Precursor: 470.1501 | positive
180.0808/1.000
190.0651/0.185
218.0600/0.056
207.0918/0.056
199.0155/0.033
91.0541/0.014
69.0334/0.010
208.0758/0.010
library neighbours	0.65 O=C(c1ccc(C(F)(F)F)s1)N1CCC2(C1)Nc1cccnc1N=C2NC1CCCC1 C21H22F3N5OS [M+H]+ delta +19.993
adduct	[M+H]+
candidate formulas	C22H20F5N3O3 (+0.7 ppm), C17H18F3N9O4 (-1.2 ppm), C20H31ClF2NO3PS (+2.0 ppm), C27H20FN3O4 (-2.0 ppm); 149 CHNOPSFCl formulas within 5 ppm
formula	C22H20F5N3O3
precursor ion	C22H21F5N3O3+
fragments	218.0600 C15H8NO+, 207.0918 C14H11N2+, 190.0651 C14H8N+, 180.0808 C13H10N+
class	Benzazepines / Dibenzazepines
smiles	O=C1Nc2ccccc2-c2ccccc2C1NC(=O)C(C)(C)C(=O)NCC(F)(F)C(F)(F)F
instrument	Orbitrap ID-X
collision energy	NCE 60
